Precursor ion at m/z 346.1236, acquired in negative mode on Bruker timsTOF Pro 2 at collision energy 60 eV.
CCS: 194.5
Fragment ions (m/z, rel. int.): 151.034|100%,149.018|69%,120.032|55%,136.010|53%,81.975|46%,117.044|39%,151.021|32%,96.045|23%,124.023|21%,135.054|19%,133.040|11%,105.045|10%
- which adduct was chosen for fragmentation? [M-H]-
- Monoisotopic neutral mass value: 347.1304
- Give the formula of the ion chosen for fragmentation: C17H20N3O3S-
- Assign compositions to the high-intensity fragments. 151.034 C7H7N2S-; 149.018 C7H5N2S-; 136.010 C6H4N2S-; 120.032 C6H4N2O-; 81.975 C3NS-
- What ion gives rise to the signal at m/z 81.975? C3NS-
- Precursor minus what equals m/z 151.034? C10H13NO3
- Formula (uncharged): C17H21N3O3S
- DBE: 9
- Which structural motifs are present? amide; furan; thiazole
- Molecular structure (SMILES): c1(-c2cc(C)oc2C)csc(NC(=O)C(C)NC(=O)C2CCC2)n1
